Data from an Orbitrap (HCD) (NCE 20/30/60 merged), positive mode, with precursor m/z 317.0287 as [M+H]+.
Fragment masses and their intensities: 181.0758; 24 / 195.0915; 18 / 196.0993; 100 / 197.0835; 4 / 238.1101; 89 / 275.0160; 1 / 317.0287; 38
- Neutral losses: Br (a bromine radical) to 238.1101
- Identify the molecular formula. C15H13BrN2O
- Count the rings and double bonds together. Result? 10
- Top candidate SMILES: CC(=O)Nc1ccc2c(c1)c1cc(Br)ccc1n2C
- What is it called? N-(6-bromo-9-methyl-9H-carbazol-3-yl)acetamide
